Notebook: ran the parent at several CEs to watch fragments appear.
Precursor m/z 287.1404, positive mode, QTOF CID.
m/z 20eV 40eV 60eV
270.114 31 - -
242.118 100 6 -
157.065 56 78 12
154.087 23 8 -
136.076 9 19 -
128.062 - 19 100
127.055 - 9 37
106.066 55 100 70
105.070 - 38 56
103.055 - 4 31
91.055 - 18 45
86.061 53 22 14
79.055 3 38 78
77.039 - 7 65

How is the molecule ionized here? [M+H]+. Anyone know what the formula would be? C16H18N2O3. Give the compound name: 2-amino-1-[2-(furan-2-yl)morpholin-4-yl]-2-phenylethan-1-one. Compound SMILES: NC(C(=O)N1CCOC(c2ccco2)C1)c1ccccc1.
